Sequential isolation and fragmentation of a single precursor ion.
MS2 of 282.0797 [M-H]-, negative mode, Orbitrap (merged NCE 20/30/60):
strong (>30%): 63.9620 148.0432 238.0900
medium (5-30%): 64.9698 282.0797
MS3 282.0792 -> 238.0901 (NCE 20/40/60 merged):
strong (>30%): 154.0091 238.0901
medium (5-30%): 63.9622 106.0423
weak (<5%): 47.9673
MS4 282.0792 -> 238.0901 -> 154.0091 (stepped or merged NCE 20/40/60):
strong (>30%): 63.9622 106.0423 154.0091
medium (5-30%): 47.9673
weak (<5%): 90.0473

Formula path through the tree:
C13H16NO4S- -(CO2)-> C12H16NO2S- -(C5H10N)-> C7H6O2S-
Assigned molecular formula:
C13H17NO4S
SMILES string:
Cc1ccc(S(=O)(=O)N2CCCCC2)cc1C(=O)O
